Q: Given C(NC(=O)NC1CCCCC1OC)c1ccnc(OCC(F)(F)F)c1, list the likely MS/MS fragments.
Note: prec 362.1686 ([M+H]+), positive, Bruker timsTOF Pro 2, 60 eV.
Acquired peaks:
**less abundant (5-30%)** 77.0389 [C6H5+]	92.0496 [C6H6N+]	105.0449 [C6H5N2+]	121.0529	133.0401 [C7H5N2O+]	142.0465 [C7H6F2N+]	150.0395	162.0535 [C7H7F3N+]	171.0496 [C8H7F2NO+]	178.0482 [C7H7F3NO+]	190.0476 [C8H7F3NO+]	213.0474 [C9H7F2N2O2+]	233.0542 [C9H8F3N2O2+]
**abundant (30-100%)** 79.0545 [C6H7+]	81.0702 [C6H9+]	98.0967 [C6H12N+]
CCS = 178.8
